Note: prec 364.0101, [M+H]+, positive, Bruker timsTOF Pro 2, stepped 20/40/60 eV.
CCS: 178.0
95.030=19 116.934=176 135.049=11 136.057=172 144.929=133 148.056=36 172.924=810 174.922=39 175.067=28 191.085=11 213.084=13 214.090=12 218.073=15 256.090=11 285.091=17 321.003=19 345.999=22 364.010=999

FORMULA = C15H11BrFN3O2
RDBE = 11
SMILES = c1ccc(-n2ncc(NC(=O)c3coc(Br)c3)c2C)c(F)c1
NAME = 5-bromo-N-[1-(2-fluorophenyl)-5-methyl-1H-pyrazol-4-yl]furan-3-carboxamide
